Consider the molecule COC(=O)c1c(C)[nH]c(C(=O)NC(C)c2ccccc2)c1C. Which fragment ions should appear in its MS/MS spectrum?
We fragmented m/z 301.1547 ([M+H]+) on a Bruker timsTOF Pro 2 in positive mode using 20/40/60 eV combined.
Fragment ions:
301.156 64 C17H21N2O3+
197.093 457 C9H13N2O3+
180.066 345 C9H10NO3+
154.087 37 C8H12NO2+
148.040 44 C8H6NO2+
122.061 85 C7H8NO+
120.045 45 C7H6NO+
105.070 999 C8H9+
103.055 119 C8H7+
79.055 98 C6H7+
77.040 114 C6H5+
CCS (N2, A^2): 172.1
